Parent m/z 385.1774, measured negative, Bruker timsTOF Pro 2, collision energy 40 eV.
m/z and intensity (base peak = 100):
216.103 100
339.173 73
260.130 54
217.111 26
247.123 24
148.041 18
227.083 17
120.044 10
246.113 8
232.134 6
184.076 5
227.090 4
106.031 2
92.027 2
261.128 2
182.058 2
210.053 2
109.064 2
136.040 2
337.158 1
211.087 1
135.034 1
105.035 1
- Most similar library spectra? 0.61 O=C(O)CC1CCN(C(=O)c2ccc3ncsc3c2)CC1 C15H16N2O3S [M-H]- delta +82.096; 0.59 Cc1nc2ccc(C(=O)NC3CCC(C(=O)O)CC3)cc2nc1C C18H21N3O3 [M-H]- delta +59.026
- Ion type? [M+HCOO]-
- Possible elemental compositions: C20H24N2O3 (+1.5 ppm), C18H26F2N2S (+2.1 ppm), C11H29N6O2PS (-5.4 ppm), C15H30FO5P (-6.7 ppm); 43 CHNOPSFCl formulas within 10 ppm
- Proposed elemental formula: C20H24N2O3
- Interpreted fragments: 339.173 C20H23N2O3-; 260.130 C15H18NO3-; 247.123 C17H15N2-; 217.111 C13H15NO2-; 216.103 C13H14NO2-
- What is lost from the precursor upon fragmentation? CH2O2 (formic acid from the adduct) to 339.173
- Predicted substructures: amide, alcohol, benzene ring, pyridine
- SMILES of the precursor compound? O=C(NC1CCCCC1CO)c1cccc(OCc2cccnc2)c1
- Title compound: N-[2-(hydroxymethyl)cyclohexyl]-3-[(pyridin-3-yl)methoxy]benzamide
